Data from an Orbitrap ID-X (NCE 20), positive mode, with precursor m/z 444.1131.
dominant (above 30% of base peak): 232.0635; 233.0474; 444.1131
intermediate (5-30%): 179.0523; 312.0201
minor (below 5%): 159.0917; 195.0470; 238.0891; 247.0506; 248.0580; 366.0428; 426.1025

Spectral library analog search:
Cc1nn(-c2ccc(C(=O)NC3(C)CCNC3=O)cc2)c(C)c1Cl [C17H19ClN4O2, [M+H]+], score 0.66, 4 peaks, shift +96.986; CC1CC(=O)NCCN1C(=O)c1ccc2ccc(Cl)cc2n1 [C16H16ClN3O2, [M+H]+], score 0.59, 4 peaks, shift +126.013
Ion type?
[M+H]+
Candidate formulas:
C24H23Cl2NO3 (+0.7 ppm), C18H12F3N9O2 (-1.8 ppm), C12H26Cl2F2N5O4P (-2.1 ppm), C22H22ClN3O3S (-2.7 ppm), C21H19F5NO2P (-3.5 ppm); 141 CHNOPSFCl formulas within 5 ppm
Based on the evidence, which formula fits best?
C22H22ClN3O3S
Give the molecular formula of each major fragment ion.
233.0474 C12H10ClN2O+, 232.0635 C12H11ClN3+, 179.0523 C10H11OS+
Neutral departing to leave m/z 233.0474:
C10H13NO2S
How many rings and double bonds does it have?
13
Proposed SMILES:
O=c1ccc(-c2ccc(Cl)cc2)nn1CCNS(=O)(=O)c1ccc2c(c1)CCCC2
